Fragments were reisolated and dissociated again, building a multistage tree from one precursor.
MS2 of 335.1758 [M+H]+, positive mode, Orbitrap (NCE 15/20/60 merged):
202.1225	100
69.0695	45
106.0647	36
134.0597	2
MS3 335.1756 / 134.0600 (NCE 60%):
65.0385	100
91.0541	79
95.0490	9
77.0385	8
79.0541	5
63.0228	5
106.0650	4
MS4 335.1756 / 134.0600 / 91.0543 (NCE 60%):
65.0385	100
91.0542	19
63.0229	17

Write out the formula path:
C21H23N2O2+, minus C13H15NO gives C8H8NO+, minus CHNO gives C7H7+
Formula	C21H22N2O2
Smiles	N#CCc1ccc(OCc2cccc(NC(=O)C3CCCC3)c2)cc1
